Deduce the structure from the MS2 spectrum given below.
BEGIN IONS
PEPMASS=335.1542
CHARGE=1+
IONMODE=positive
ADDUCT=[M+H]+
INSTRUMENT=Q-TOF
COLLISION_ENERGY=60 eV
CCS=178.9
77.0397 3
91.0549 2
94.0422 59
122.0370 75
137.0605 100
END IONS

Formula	C16H22N4O2S
Smiles	COc1ccc(CNC2CCN(c3nnc(C)s3)CC2)cc1O
